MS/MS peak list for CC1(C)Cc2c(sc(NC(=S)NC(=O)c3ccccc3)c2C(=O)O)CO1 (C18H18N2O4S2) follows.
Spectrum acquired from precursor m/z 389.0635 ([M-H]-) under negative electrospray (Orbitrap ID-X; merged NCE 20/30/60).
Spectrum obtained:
peaks <- data.frame(peak_mz = c(41.998, 165.978, 174.956, 182.064, 226.053, 268.010),
  abundance = c(16, 17, 45, 32, 100, 22),
  annotation = c("CNO-", "C7H4NS2-", NA, "C9H12NOS-", "C10H12NO3S-", "C11H10NO3S2-"))
